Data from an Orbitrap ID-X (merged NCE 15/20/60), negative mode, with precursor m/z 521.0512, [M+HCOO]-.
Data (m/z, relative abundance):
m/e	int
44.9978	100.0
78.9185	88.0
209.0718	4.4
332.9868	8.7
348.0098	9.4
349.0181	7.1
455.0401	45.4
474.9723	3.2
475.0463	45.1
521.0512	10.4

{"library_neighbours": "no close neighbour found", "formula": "C22H19BrF2N2O3", "neutral_losses": "CH2O2 (formic acid from the adduct) to 475.0463", "diagnostic_ions": "78.9185 = bromide", "class": "Benzenoids > Benzene and substituted derivatives > Benzoic acids and derivatives", "smiles": "c1cc(C)c(-n2c(C)cc(OCc3ccc(F)cc3F)c(Br)c2=O)cc1C(=O)NC"}
